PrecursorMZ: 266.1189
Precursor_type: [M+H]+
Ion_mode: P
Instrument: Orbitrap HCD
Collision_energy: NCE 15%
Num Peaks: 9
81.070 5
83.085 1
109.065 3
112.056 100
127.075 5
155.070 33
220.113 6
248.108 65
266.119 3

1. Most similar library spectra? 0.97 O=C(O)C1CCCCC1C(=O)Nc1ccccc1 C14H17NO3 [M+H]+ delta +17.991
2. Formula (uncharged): C14H16FNO3
3. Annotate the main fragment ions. 248.108 C14H15FNO2+; 220.113 C13H15FNO+; 155.070 C8H11O3+; 127.075 C7H11O2+; 112.056 C6H7FN+; 81.070 C6H9+
4. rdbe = 7
5. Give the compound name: 2-[(2-fluorophenyl)carbamoyl]cyclohexane-1-carboxylic acid
6. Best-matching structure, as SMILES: O=C(O)C1CCCCC1C(=O)Nc1ccccc1F
